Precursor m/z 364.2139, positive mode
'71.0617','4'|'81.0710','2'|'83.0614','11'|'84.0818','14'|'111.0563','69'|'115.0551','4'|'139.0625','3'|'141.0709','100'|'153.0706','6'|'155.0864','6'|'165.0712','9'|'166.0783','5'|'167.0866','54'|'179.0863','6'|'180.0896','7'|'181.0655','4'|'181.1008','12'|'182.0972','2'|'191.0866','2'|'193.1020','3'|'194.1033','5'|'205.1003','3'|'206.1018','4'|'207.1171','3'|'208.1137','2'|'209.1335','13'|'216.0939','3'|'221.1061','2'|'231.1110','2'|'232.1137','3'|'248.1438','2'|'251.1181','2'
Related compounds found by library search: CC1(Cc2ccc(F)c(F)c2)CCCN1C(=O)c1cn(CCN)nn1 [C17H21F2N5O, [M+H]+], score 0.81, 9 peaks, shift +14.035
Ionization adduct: [M+H]+
Determine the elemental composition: C21H25N5O
Fragment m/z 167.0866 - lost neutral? C8H15N5O
Anyone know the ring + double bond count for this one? 12
Structure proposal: CC1(Cc2cccc3ccccc23)CCCN1C(=O)c1cn(CCN)nn1
Instrument: Bruker timsTOF Pro 2
CE: 40 eV
CCS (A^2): 183.0
